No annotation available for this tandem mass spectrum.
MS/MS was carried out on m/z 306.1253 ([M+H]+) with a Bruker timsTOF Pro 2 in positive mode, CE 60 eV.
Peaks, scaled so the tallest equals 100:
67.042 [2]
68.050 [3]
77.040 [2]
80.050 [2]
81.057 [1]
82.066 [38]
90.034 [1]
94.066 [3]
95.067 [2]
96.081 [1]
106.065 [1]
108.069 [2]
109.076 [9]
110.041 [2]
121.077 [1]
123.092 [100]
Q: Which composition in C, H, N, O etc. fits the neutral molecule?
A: C15H16FN3O3
Q: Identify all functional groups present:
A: carboxylic acid, amide, benzene ring, pyrazole, aryl fluoride
Q: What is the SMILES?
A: Cc1nn(C)c(C)c1CC(=O)Nc1cc(C(=O)O)ccc1F
